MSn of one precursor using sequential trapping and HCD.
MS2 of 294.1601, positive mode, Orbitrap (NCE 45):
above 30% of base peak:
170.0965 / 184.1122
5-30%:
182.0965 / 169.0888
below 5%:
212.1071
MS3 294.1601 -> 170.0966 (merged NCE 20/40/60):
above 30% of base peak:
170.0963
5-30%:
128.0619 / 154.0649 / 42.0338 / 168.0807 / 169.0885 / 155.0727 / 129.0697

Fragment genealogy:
C18H20N3O+ -(C6H8N2O)-> C12H12N+
{"adduct": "[M+H]+", "formula": "C18H19N3O", "smiles": "Cc1nccn1CC1CCc2c(c3ccccc3n2C)C1=O", "name": "ondansetron"}
